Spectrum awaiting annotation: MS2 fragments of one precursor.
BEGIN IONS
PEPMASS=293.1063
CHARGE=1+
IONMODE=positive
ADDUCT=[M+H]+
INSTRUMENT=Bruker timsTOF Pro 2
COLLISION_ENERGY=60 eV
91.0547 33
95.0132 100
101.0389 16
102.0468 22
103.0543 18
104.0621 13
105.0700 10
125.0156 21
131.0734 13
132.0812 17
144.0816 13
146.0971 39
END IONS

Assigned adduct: [M+H]+. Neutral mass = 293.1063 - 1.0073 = 292.0990 Da.
10 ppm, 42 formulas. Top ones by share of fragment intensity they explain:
C13H16N4O2S -1.3 ppm, 93%
C15H17ClN2O2 +4.0 ppm, 100%
C14H17N2O3P +4.6 ppm, 100%
C13H13FN4O3 +6.4 ppm, 93%
C8H14ClFN8O +9.3 ppm, 95%
Tie-break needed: C15H17ClN2O2 = C14H17N2O3P on fragment coverage. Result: C15H17ClN2O2 (+4.0 ppm, RDBE 8).
Assign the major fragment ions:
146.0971 C10H12N+, loss of C5H6ClNO2
125.0156 C7H6Cl+, loss of C8H12N2O2; chlorobenzyl
102.0468 C8H6+, loss of C7H12ClN2O2
95.0132 C5H3O2+, loss of C10H15ClN2
91.0547 C7H7+, loss of C8H11ClN2O2; benzyl/tropylium
Fragment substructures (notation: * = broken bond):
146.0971 *c1ccc(C(*)CN(C)C)cc1
125.0156 *C(*)c1ccc(Cl)cc1
95.0132 *C(=O)c1ccoc1
Correct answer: CN(C)CC(NC(=O)c1ccoc1)c1ccc(Cl)cc1 with formula C15H17ClN2O2
